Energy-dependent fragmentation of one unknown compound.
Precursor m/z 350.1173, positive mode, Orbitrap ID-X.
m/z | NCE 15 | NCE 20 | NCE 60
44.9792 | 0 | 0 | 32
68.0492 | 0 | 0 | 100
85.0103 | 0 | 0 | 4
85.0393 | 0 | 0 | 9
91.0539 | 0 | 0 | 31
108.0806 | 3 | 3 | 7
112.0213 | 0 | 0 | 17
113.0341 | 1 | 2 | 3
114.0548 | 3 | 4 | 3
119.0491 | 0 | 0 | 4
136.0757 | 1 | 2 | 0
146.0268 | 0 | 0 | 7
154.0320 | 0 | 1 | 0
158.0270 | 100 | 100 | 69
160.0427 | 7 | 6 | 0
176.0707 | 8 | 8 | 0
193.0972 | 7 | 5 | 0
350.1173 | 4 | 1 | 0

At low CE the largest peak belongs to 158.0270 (C6H8NO2S+); by high CE, 68.0492 (C4H6N+) is largest.
adduct	[M+H]+
fragments	158.0270 C6H8NO2S+; 112.0213 C5H6NS+; 91.0539 C7H7+; 68.0492 C4H6N+; 44.9792 CHS+
formula	C16H19N3O4S
class	Organic acids and derivatives > Carboxylic acids and derivatives > Amino acids, peptides, and analogues
smiles	N(C(=O)C(N)C1=CCC=CC1)C1C(=O)N2C(C(=O)O)=C(C)CSC12
name	cephradine
